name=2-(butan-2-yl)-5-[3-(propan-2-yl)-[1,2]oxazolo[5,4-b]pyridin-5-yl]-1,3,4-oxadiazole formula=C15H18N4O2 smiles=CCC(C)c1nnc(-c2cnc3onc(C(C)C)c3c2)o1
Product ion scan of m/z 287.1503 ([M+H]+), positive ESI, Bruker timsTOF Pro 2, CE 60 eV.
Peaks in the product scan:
- large [above 30% of base peak]: 119.025 [C6H3N2O+], 91.030 [C5H3N2+], 147.020, 106.041, 64.019, 79.029 [C4H3N2+], 92.038 [C5H4N2+]
- medium [5-30%]: 133.051
Ion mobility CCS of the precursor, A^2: 175.3
